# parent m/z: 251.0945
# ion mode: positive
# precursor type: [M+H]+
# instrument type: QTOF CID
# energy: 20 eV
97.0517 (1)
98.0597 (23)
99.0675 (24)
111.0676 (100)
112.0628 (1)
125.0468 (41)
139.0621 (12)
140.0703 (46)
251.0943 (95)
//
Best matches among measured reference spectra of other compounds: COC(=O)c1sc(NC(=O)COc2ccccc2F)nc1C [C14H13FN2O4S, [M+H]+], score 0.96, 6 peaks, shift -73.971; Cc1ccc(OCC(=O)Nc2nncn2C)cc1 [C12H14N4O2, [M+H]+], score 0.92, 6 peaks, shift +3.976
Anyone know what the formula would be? C11H11FN4O2
Fragmentation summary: 99.0675 C3H7N4+
Sum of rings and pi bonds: 8
Proper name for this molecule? 2-(2-fluorophenoxy)-N-(4-methyl-4H-1,2,4-triazol-3-yl)acetamide
Enter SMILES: Cn1cnnc1NC(=O)COc1ccccc1F
